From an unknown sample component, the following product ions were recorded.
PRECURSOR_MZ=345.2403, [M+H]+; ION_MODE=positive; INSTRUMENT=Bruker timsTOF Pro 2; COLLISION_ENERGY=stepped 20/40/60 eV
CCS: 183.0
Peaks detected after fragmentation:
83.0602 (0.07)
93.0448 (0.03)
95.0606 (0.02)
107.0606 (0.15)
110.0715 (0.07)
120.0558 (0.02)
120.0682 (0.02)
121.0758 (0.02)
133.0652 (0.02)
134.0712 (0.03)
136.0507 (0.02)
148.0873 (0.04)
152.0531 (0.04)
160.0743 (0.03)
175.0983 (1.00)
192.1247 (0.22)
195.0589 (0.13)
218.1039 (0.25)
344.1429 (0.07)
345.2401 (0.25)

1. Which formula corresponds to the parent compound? C18H28N6O
2. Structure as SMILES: Cn1ccnc1C(NC(=O)NC1(C)C(C)(C)C1(C)C)c1nccn1C
